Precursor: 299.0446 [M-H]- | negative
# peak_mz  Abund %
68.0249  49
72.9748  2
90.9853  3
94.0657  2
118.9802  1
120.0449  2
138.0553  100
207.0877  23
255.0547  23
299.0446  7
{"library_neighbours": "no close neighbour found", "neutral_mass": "300.0528", "candidate_formulas": "C11H5FN8O2 (-0.2 ppm), C10H12N4O5S (-3.2 ppm), C15H12ClF3O (-3.3 ppm); 34 CHNOPSFCl formulas within 5 ppm", "formula": "C10H12N4O5S", "rdbe": "7", "smiles": "CC1(Cn2ccnn2)C(C(=O)O)N2C(=O)CC2S1(=O)=O", "name": "Tazobactam", "instrument": "Orbitrap ID-X", "collision_energy": "NCE 15"}
